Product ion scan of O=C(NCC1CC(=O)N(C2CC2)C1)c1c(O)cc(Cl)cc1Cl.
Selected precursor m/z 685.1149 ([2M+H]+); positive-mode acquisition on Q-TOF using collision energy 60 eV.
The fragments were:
72.081  57
126.092  2
155.119  100
156.103  5
188.951  58
Collision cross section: 237.1
